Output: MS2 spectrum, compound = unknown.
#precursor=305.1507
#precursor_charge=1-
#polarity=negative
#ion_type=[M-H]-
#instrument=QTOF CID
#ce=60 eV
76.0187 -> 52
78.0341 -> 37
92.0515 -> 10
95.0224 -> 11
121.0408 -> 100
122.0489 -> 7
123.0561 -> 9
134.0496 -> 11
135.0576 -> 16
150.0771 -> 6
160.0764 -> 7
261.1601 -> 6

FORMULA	C16H22N2O4
SMILES	c1(C(=O)O)ccc(C(=O)NCC(C)(C)C2CCCCO2)nc1
NAME	6-{[2-methyl-2-(oxan-2-yl)propyl]carbamoyl}pyridine-3-carboxylic acid
